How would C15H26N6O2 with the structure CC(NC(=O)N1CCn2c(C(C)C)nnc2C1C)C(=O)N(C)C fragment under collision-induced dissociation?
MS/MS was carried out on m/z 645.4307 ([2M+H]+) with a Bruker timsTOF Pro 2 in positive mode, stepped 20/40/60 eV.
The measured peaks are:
323.2197 100
278.1620 3
250.1668 36
207.1242 3
181.1454 11
143.0820 3
139.0874 2
CCS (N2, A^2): 237.9
